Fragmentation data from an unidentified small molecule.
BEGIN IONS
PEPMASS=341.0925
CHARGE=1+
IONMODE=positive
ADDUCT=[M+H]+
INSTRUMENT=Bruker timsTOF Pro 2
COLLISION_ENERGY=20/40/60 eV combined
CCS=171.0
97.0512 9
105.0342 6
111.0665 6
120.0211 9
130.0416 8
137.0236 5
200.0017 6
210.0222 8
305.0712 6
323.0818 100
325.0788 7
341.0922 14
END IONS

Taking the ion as [M+H]+, the neutral mass is 341.0925 - 1.0073 = 340.0852 Da.
Formula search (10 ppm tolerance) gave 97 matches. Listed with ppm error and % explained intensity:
C14H17F4O3P +0.2 ppm, 87%
C12H14FN6O3P +0.9 ppm, 91%
C11H10F2N8O3 +2.4 ppm, 88%
C13H16N4O5S +3.2 ppm, 96%
C11H18F2N4O2S2 +3.8 ppm, 96%
Result: C13H16N4O5S (+3.2 ppm, RDBE 8). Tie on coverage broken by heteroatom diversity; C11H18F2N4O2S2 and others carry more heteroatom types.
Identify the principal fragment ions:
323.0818 C13H15N4O4S+, loss of water (H2O)
305.0712 C13H13N4O3S+, loss of two waters (H4O2)
210.0222 C9H8NO3S+, loss of C4H9N3O2
200.0017 C7H6NO4S+, loss of C6H11N3O
137.0236 C7H5O3+, loss of C6H12N4O2S
111.0665 C4H7N4+, loss of C9H10O5S
105.0342 C7H5O+, loss of C6H12N4O4S; benzoyl
97.0512 C3H5N4+, loss of C10H12O5S
Possible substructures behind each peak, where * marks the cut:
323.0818 *C(=O)c1cc(S(=O)(=O)NCc2cnnn2C)ccc1OCC
210.0222 *CNS(=O)(=O)c1ccc(OCC)c(*)c1
200.0017 *NS(=O)(=O)c1ccc(*)c(C(=O)O)c1
137.0236 *Oc1ccc(*)cc1C(=O)O
Identification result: 2-ethoxy-5-{[(1-methyl-1H-1,2,3-triazol-5-yl)methyl]sulfamoyl}benzoic acid (C13H16N4O5S) with SMILES CCOc1ccc(S(=O)(=O)NCc2cnnn2C)cc1C(=O)O.
